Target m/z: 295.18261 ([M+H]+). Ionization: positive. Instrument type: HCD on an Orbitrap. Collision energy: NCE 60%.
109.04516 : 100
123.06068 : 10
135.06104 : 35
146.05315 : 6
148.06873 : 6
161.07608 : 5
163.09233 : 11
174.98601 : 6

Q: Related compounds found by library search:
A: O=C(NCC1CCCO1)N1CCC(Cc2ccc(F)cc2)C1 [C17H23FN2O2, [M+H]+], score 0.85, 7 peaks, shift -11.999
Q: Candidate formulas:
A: C13H24F2N2O3 (-0.6 ppm), C9H23FN8S (+1.0 ppm), C17H27O2P (+1.6 ppm), C16H23FN2O2 (+3.3 ppm), C16H26N2OS (-4.3 ppm); 8 CHNOPSFCl formulas within 5 ppm
Q: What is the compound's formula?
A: C16H23FN2O2
Q: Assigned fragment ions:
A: 163.09233 C11H12F+, 146.05315 C10H7F+, 135.06104 C9H8F+, 123.06068 C8H8F+, 109.04516 C7H6F+
Q: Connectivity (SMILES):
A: COCC(C)NC(=O)N1CCC(Cc2ccc(F)cc2)C1
